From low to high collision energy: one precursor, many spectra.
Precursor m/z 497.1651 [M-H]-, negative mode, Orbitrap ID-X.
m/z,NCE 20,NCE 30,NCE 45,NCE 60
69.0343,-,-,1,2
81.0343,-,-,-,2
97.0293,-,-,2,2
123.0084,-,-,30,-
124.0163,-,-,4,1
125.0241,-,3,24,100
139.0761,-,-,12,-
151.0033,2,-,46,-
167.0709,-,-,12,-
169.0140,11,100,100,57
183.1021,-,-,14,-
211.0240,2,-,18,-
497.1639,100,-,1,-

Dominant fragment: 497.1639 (C23H29O12-) at low energy, 125.0241 (C6H5O3-) at high energy.
So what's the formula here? C23H30O12. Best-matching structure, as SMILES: C1CC(C(=O)OCC2OC(Oc3c(O)cc(C(=O)O)cc3O)C(O)C(O)C2O)=CCC1C(C)(C)O. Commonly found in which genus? Eucalyptus.
